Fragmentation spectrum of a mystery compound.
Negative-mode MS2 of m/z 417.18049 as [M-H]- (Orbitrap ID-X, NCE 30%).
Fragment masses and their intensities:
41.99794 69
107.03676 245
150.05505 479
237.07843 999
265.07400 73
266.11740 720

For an [M-H]- ion, the uncharged species has mass 417.18049 + 1.0073 = 418.1878 Da.
Mass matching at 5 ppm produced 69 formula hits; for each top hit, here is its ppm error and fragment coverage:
C18H23FN8O3 +0.1 ppm, 100%
C19H27N6O3P -1.1 ppm, 100%
C25H26N2O4 -3.6 ppm, 100%
Result: C25H26N2O4 (-3.6 ppm, RDBE 14). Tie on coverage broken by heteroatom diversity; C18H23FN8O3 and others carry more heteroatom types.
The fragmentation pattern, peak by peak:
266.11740 C17H16NO2-, loss of C8H9NO2
265.07400 C16H11NO3-, loss of C9H14NO
237.07843 C15H11NO2-, loss of C10H14NO2
150.05505 C8H8NO2-, loss of C17H17NO2
107.03676 C6H5NO-, loss of C19H20NO3
41.99794 CNO-, loss of C24H25NO3; cyanate
Our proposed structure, CCOc1ccc(NC(=O)C(Cc2ccccc2)NC(=O)c2ccc(OC)cc2)cc1, matches the formula C25H26N2O4.
